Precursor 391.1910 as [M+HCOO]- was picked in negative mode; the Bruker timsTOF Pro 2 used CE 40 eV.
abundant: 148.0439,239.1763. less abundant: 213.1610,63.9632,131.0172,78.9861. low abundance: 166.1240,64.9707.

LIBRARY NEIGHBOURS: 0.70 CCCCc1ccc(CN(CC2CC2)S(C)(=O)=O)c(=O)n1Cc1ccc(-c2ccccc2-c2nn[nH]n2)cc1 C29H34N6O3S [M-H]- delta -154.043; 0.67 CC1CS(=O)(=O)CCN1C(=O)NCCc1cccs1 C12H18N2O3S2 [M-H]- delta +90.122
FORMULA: C16H30N2O4S
PRECURSOR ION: C17H31N2O6S-
RDBE: 3
GROUPS: sulfone, urea
SMILES: CCC(CC)C1CC(NC(=O)N2CCS(=O)(=O)CC2C)CCO1
